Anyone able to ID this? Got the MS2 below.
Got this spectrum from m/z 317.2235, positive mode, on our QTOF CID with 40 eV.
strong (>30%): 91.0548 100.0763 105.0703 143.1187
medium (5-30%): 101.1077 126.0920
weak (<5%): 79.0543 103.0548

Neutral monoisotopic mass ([M+H]+): 317.2235 - 1.0073 = 316.2162 Da
Entry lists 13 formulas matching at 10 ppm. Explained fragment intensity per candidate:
C12H28N8S +1.5 ppm, 68%
C19H28N2O2 +3.6 ppm, 100%
C14H26F2N6 -7.8 ppm, 68%
C12H25FN8O +8.5 ppm, 99%
Tied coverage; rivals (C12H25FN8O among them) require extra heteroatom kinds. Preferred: C19H28N2O2, +3.6 ppm, RDBE 7.
Main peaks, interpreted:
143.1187 C7H15N2O+, loss of C12H14O
126.0920 C7H12NO+, loss of C12H17NO
101.1077 C5H13N2+, loss of C14H16O2
100.0763 C5H10NO+, loss of C14H19NO
91.0548 C7H7+, loss of C12H22N2O2; benzyl/tropylium
The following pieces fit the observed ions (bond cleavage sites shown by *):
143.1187 *N1CCCN(C(C)=O)CC1
126.0920 *CCCN(CC*)C(C)=O
101.1077 *N1CCCN(*)CC1
91.0548 *C(*)c1ccccc1
Match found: C19H28N2O2 / CCC(C)C(C(=O)N1CCCN(C(C)=O)CC1)c1ccccc1
